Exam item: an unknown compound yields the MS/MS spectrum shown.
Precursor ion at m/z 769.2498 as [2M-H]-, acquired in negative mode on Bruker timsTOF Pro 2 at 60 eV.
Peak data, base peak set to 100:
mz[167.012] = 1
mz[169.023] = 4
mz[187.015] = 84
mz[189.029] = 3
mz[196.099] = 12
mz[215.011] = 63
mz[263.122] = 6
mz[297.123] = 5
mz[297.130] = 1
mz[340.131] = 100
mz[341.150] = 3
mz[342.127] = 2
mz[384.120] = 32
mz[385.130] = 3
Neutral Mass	385.1272
Formula	C17H21F2N3O3S
Groups	carboxylic acid; amide; thiophene; pyrazole
Smiles	FC(F)c1nn(C)c2sc(C(=O)NC(CC3CCCCC3)C(=O)O)cc12
